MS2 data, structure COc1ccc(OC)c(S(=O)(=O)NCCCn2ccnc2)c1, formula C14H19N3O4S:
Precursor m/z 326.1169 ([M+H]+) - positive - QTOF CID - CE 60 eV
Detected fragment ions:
77.0391/100 (C6H5+)
92.0260/52
107.0518/30
94.0418/18
109.0653/15 (C7H9O+)
79.0548/14 (C6H7+)
125.0600/10 (C7H9O2+)
69.0453/6 (C3H5N2+)
122.0365/5
107.0133/5
Collision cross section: 174.2
